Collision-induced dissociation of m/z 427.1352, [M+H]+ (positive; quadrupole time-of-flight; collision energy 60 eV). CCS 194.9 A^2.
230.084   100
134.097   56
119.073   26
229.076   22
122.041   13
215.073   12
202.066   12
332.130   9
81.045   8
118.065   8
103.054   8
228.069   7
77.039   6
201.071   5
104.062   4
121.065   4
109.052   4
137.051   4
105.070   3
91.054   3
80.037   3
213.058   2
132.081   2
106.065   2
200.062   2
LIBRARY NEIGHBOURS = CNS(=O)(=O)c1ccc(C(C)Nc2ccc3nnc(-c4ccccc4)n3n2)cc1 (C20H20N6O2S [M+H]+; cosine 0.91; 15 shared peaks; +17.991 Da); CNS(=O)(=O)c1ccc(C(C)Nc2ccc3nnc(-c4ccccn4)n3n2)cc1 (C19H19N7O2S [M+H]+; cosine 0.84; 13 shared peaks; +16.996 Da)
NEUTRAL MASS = 426.1274
FORMULA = C20H19FN6O2S
PRECURSOR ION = C20H20FN6O2S+
FRAGMENTS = 332.130 C19H15FN5+, 230.084 C11H9FN5+, 215.073 C11H8FN4+
DIAGNOSTIC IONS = 91.054 = benzyl/tropylium; 77.039 = phenyl
RDBE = 14
SMILES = CNS(=O)(=O)c1ccc(C(C)Nc2ccc3nnc(-c4ccc(F)cc4)n3n2)cc1
NAME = 4-(1-{[3-(4-fluorophenyl)-[1,2,4]triazolo[4,3-b]pyridazin-6-yl]amino}ethyl)-N-methylbenzene-1-sulfonamide
